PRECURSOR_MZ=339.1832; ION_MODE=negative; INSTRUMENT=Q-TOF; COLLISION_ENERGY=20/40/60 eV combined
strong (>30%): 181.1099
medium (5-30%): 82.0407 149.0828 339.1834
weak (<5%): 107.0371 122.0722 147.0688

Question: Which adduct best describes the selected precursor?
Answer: [M-H]-
Question: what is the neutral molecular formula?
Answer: C19H24N4O2
Question: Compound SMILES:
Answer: COC1CC(c2nc(C)n[nH]2)N(C(=O)Cc2ccc3c(c2)CCC3)C1
